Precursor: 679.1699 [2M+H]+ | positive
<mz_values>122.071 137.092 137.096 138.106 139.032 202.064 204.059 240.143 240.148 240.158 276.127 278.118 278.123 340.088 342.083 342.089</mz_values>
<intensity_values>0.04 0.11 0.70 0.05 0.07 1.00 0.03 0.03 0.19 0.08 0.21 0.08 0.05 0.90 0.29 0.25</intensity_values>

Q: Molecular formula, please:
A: C15H18ClN3O2S
Q: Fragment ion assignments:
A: 340.088 C15H19ClN3O2S+, 202.064 C7H12N3O2S+, 122.071 C6H8N3+
Q: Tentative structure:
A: Cc1nnc(CS(=O)(=O)C(C)c2ccccc2Cl)n1C1CC1
Q: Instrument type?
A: Bruker timsTOF Pro 2
Q: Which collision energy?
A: 40 eV
Q: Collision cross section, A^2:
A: 246.3
